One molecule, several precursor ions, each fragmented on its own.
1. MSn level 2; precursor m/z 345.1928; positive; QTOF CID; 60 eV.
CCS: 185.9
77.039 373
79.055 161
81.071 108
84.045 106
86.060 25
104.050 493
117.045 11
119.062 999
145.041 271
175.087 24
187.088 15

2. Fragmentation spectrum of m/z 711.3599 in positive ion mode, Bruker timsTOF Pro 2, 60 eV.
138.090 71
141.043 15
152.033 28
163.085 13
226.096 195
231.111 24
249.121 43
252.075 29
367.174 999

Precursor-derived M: 344.1855 from 345.1928 as [M+H]+, 344.1853 from 711.3599 as [2M+Na]+.
FORMULA	C18H24N4O3
FRAGMENTS	from the [2M+Na]+ precursor, 367.174 C18H24N4NaO3+, 226.096 C11H13N3NaO+, 138.090 C6H13NNaO+
SMILES	CC(CNC(=O)NCCC1(O)CCC1)c1nc(-c2ccccc2)no1
